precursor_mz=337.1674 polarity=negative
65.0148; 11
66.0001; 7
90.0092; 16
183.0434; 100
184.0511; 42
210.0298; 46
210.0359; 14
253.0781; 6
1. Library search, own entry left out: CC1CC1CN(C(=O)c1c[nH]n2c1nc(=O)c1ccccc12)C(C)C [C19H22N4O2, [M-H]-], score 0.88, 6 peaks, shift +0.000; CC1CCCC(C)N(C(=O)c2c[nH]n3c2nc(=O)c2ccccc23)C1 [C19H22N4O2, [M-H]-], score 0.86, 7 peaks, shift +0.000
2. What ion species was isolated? [M-H]-
3. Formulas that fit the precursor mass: C19H22N4O2 (+1.2 ppm), C15H30O6S (-4.8 ppm), C12H27FN6S2 (+7.1 ppm), C19H27FO2S (+9.2 ppm); 39 CHNOPSFCl formulas within 10 ppm
4. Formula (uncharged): C19H22N4O2
5. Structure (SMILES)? c1cccc2c(=O)nc3c(C(=O)N4CCCCCC4CC)c[nH]n3c12
6. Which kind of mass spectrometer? Bruker timsTOF Pro 2
7. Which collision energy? 60 eV
8. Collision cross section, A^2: 181.5
